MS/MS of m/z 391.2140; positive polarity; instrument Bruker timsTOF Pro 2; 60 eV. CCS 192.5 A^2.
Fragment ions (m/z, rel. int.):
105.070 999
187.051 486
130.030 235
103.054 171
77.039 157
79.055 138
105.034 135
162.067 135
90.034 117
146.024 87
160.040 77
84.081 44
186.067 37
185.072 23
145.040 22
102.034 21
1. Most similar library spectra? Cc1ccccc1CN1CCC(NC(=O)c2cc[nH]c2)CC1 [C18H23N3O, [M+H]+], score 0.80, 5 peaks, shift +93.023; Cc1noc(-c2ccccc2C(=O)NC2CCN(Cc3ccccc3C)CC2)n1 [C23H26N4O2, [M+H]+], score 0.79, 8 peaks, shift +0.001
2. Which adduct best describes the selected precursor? [M+H]+
3. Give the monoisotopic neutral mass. 390.2056
4. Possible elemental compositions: C11H29F2N8O3P (-0.3 ppm), C16H32F2O8 (+0.5 ppm), C23H26N4O2 (+2.9 ppm), C20H32F2O3S (+6.9 ppm), C15H33ClF2N4OS (+9.1 ppm); 76 CHNOPSFCl formulas within 10 ppm
5. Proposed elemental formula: C23H26N4O2
6. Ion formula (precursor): C23H27N4O2+
7. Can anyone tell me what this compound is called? 2-(5-methyl-1,3,4-oxadiazol-2-yl)-N-[1-(1-phenylethyl)piperidin-4-yl]benzamide
8. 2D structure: Cc1nnc(-c2ccccc2C(=O)NC2CCN(C(C)c3ccccc3)CC2)o1
